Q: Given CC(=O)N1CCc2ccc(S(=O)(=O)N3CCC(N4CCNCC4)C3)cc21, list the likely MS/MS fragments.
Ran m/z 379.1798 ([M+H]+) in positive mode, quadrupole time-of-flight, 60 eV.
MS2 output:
+++, > 30 %: m/z 160.0766 [C10H10NO+]	118.0659 [C8H8N+]
++, 5–30 %: m/z 125.1079 [C7H13N2+]	117.0578 [C8H7N+]	91.0549 [C7H7+]	87.0921 [C4H11N2+]
+, ≤ 5 %: m/z 97.0765 [C5H9N2+]	82.0655 [C5H8N+]
CCS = 184.7
